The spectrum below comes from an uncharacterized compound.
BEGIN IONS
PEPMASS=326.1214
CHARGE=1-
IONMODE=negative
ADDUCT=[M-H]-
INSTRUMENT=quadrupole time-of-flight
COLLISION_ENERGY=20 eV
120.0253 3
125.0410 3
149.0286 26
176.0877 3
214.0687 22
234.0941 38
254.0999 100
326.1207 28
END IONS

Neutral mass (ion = [M-H]-): 326.1214 + 1.0073 = 327.1287 Da.
At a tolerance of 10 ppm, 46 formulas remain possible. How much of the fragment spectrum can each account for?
C16H19F2NO4 +1.4 ppm, 100%
C19H21NO2S -1.9 ppm, 100%
C19H18FNO3 +4.9 ppm, 100%
C14H16F3N5O -6.2 ppm, 100%
C16H20ClF2N3 -8.3 ppm, 100%
Product-ion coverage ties C16H19F2NO4 with C19H21NO2S; formula assigned as C16H19F2NO4 (+1.4 ppm, RDBE 7).
Diagnostic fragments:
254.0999 C13H14F2NO2-, loss of C3H4O2
234.0941 C13H13FNO2-, loss of C3H5FO2
214.0687 C10H10F2NO2-, loss of C6H8O2
149.0286 C8H4FNO-, loss of C8H14FO3
Substructures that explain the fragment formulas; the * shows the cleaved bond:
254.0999 *N(Cc1cccc(F)c1F)C(=O)C1CCCOC1
214.0687 *N(CCC(=O)O)Cc1cccc(F)c1F
Final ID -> O=C(O)CCN(Cc1cccc(F)c1F)C(=O)C1CCCOC1 | C16H19F2NO4
